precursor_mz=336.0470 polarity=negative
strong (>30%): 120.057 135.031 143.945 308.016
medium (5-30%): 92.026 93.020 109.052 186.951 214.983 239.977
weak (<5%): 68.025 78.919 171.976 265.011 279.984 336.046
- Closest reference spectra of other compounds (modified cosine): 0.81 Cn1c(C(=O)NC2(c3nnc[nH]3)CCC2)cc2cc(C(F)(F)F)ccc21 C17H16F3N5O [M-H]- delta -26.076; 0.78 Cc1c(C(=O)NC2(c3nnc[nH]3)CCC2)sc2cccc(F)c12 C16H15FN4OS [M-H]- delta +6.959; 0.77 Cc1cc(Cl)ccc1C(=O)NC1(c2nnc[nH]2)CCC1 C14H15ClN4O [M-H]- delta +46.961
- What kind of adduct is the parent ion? [M-H]-
- Neutral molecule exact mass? 337.0538
- Predicted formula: C13H16BrN5O
- Formula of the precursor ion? C13H15BrN5O-
- Peaks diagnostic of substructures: 78.919 = bromide
- Functional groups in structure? amide; aryl bromide
- Resolved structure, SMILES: N(C(=O)c1cc(Br)cn1CC)C1(c2nnc[nH]2)CCC1
- Instrument: Bruker timsTOF Pro 2
- CE: 40 eV
- CCS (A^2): 173.8
